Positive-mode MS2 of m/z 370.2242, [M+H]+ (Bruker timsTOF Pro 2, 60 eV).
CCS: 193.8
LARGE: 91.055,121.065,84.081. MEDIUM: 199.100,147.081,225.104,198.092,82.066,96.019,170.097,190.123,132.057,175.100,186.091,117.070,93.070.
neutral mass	369.2165
formula	C20H27N5O2
fragments	199.100 C11H11N4+, 147.081 C10H11O+, 121.065 C8H9O+, 91.055 C7H7+, 84.081 C5H10N+
smiles	COc1ccccc1CC1CCCN1C(=O)c1cn(C2CCNCC2)nn1
name	4-(4-{2-[(2-methoxyphenyl)methyl]pyrrolidine-1-carbonyl}-1H-1,2,3-triazol-1-yl)piperidine
